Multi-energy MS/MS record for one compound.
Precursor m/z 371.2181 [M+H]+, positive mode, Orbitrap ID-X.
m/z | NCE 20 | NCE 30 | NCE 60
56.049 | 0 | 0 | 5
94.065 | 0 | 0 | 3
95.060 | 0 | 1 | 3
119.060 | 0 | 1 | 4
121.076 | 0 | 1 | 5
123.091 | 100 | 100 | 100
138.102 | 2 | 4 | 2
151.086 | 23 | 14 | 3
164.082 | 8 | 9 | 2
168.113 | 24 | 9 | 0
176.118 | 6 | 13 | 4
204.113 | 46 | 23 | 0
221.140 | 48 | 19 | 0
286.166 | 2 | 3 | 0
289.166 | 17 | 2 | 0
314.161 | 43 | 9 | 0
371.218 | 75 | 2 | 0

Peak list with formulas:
314.161 C16H20N5O2+; 289.166 C15H21N4O2+; 221.140 C11H17N4O+; 204.113 C11H14N3O+; 176.118 C10H14N3+; 168.113 C8H14N3O+; 151.086 C8H11N2O+; 123.091 C7H11N2+
MolecularFormula:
C19H26N6O2
Putative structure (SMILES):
O=C1CC(NC(=O)Cc2c(C)nn(C)c2C)C(c2ccnn2C)N1C1CC1
